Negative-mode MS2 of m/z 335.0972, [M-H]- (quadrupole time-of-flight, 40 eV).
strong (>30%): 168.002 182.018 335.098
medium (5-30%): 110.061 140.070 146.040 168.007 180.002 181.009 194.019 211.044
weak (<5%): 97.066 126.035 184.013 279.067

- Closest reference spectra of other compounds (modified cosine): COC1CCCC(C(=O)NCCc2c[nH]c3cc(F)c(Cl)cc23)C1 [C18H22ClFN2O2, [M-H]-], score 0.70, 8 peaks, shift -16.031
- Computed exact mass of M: 336.1041
- Suggest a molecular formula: C17H18ClFN2O2
- Rings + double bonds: 9
- Structural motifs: amide, benzene ring, indole, aryl fluoride, aryl chloride
- Compound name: rac-(2R,3S)-N-[2-(5-chloro-6-fluoro-1H-indol-3-yl)ethyl]-2-ethenyloxolane-3-carboxamide
- Proposed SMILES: C=CC1OCCC1C(=O)NCCc1c[nH]c2cc(F)c(Cl)cc12
